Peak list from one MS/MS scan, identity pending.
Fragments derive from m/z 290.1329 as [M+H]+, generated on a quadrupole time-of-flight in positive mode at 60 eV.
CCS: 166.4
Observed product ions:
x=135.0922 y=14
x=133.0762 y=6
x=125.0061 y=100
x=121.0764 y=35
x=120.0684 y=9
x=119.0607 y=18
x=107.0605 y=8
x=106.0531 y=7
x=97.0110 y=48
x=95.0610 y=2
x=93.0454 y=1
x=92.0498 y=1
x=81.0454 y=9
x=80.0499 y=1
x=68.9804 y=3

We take [M+H]+, so the intact neutral weighs 290.1329 - 1.0073 = 289.1256 Da.
Searched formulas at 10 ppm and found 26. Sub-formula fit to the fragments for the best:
C12H20FN3O2S -1.4 ppm, 100%
C15H19N3OS +2.6 ppm, 99%
C12H23N3OS2 -9.1 ppm, 90%
Candidate C15H19N3OS preferred (+2.6 ppm, RDBE 8); candidates such as C12H20FN3O2S achieve the same coverage only with more heteroatom kinds.
What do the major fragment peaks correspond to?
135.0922 C8H11N2+, loss of C7H9NOS
125.0061 C6H5OS+, loss of C9H15N3
121.0764 C7H9N2+, loss of C8H11NOS
119.0607 C7H7N2+, loss of C8H13NOS
97.0110 C5H5S+, loss of C10H15N3O
Observed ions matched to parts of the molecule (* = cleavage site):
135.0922 *CC1CCn2ccnc2C1
125.0061 *C(=O)c1cscc1C
121.0764 *C1CCn2ccnc2C1
119.0607 *C1CCn2ccnc2C1
ID: Cc1cscc1C(=O)N(C)CC1CCn2ccnc2C1  FORMULA: C15H19N3OS
